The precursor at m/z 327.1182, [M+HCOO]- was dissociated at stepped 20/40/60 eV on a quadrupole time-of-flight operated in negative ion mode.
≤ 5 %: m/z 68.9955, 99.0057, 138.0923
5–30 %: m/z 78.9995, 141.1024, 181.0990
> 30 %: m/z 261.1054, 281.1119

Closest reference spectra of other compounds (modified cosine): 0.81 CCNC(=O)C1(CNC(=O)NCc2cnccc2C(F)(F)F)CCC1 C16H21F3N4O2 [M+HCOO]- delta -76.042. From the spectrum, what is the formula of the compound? C11H17F3N2O3. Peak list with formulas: 281.1119 C11H16F3N2O3-; 261.1054 C11H15F2N2O3-; 141.1024 C7H13N2O-. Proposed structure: NC(=O)CN(C(=O)COCC(F)(F)F)C1CCCC1.
